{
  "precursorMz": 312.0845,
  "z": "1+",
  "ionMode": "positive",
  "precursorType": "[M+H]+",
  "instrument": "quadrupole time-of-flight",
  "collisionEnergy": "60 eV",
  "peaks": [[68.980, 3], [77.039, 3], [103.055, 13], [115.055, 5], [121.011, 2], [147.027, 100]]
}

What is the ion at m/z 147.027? C9H7S+
Molecular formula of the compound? C13H17N3O2S2
Which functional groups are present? tertiary amine; sulfonamide; benzene ring; piperazine; thiophene
What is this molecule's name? 4-[(1-benzothiophen-2-yl)methyl]piperazine-1-sulfonamide
Report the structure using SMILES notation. NS(=O)(=O)N1CCN(Cc2cc3ccccc3s2)CC1
